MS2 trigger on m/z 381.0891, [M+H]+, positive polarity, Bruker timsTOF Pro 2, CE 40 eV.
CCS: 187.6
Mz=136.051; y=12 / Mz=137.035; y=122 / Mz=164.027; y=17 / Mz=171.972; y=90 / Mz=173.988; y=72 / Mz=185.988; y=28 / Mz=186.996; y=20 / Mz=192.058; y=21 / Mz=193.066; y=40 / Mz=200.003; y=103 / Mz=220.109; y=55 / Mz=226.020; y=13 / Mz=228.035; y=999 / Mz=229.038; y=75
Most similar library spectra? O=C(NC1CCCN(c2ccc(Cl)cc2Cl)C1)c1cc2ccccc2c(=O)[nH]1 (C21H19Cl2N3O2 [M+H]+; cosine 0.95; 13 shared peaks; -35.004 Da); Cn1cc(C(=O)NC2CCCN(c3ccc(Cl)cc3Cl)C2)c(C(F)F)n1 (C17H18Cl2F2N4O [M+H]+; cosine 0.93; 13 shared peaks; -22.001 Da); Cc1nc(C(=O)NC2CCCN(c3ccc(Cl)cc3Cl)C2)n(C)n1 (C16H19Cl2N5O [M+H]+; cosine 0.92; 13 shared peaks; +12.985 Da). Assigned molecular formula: C17H18Cl2N4O2. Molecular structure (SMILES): O=C(NC1CCCN(c2ccc(Cl)cc2Cl)C1)c1cc2n(n1)CCO2.
